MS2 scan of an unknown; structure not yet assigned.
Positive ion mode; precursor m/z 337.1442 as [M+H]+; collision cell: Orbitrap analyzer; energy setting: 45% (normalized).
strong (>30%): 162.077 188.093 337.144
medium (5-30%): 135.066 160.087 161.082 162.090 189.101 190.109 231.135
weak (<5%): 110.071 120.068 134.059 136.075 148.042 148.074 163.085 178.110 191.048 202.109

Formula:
C14H20N6O2S
SMILES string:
N(C)(CC1CN(c2ccc3nnc(C)n3n2)C1)S(=O)(=O)C1CC1
